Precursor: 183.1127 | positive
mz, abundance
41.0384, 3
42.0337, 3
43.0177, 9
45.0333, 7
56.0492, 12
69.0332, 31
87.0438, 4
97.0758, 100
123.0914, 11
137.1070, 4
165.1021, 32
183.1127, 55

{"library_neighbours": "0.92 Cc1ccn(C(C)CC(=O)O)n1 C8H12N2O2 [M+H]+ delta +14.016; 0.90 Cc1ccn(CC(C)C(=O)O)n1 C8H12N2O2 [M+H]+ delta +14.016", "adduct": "[M+H]+", "candidate_formulas": "C9H14N2O2 (-0.6 ppm), C4H15ClN6 (+4.1 ppm)", "formula": "C9H14N2O2", "fragments": "165.1021 C9H13N2O+; 123.0914 C7H11N2+; 97.0758 C5H9N2+; 69.0332 C4H5O+; 43.0177 C2H3O+", "smiles": "Cc1cc(C)n(C(C)CC(=O)O)n1", "instrument": "Orbitrap ID-X", "collision_energy": "NCE 20/30/60 merged"}
